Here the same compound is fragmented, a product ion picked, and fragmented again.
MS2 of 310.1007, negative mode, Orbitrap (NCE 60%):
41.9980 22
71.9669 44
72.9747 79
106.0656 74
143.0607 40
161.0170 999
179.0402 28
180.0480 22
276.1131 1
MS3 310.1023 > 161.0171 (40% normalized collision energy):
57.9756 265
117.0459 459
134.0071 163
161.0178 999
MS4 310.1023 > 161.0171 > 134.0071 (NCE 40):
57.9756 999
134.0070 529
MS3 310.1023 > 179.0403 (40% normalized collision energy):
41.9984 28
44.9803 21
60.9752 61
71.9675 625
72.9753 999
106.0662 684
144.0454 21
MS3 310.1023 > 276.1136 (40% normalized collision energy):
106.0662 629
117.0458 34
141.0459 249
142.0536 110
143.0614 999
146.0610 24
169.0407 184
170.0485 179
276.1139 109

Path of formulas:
C17H16N3OS- -(C9H11NO)-> C8H5N2S- -(CHN)-> C7H4NS-
C17H16N3OS- -(C8H7N2)-> C9H9NOS-
C17H16N3OS- -(H2S)-> C17H14N3O-
Adduct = [M-H]-
Formula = C17H17N3OS
Smiles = O=C(CSCc1nc2ccccc2[nH]1)Nc1ccc(C)cc1
